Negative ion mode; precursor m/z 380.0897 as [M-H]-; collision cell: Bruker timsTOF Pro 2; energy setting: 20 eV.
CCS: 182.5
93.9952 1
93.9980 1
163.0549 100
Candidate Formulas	C14H18F3N3O4S (-0.1 ppm), C12H17F6N3O2S (+6.3 ppm), C10H18F3N3O9 (-6.7 ppm), C13H21Cl2F4N3O (-7.4 ppm), C11H22ClF2N3O5S (+8.7 ppm); 145 CHNOPSFCl formulas within 10 ppm
Formula	C14H18F3N3O4S
Smiles	O=S(=O)(NC)C1CCN(C(=O)NCc2ccc(OC(F)(F)F)cc2)C1
